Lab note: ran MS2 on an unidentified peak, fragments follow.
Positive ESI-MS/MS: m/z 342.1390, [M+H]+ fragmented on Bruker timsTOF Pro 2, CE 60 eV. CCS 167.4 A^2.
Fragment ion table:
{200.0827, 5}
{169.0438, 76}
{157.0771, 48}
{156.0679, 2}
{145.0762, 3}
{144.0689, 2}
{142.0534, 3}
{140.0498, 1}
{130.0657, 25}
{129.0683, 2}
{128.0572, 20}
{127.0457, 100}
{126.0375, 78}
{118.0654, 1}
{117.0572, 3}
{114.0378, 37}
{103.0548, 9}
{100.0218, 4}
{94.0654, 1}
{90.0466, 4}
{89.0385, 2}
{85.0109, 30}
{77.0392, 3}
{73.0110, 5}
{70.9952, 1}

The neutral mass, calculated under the [M+H]+ assumption, is 342.1390 - 1.0073 = 341.1317 Da.
Neutral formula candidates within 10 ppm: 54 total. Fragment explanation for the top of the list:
C14H20FN5O2S -1.3 ppm, 100%
C17H19N5OS +2.0 ppm, 100%
C15H24N3O2PS -2.8 ppm, 100%
C16H24ClN3OS -3.3 ppm, 94%
Tied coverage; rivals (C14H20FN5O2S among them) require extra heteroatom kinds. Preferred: C17H19N5OS, +2.0 ppm, RDBE 11.
Annotated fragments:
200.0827 C11H10N3O+, loss of C6H10N2S
169.0438 C7H9N2OS+, loss of C10H11N3
157.0771 C10H9N2+, loss of C7H11N3OS
145.0762 C9H9N2+, loss of C8H11N3OS
127.0457 C6H9NS+, loss of C11H11N4O
126.0375 C6H8NS+, loss of C11H12N4O
114.0378 C5H8NS+, loss of C12H12N4O
100.0218 C4H6NS+, loss of C13H14N4O
90.0466 C7H6+, loss of C10H14N5OS
Putative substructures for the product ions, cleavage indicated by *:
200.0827 *C(=O)NCc1ccc(-n2cccn2)cc1
169.0438 *C(=O)NCc1sc(C)nc1C
157.0771 *Cc1ccc(-n2cccn2)cc1
145.0762 *c1ccc(-n2cccn2)cc1
Pretty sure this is N(Cc1ccc(-n2cccn2)cc1)C(=O)NCc1sc(C)nc1C - formula checks out as C17H19N5OS.
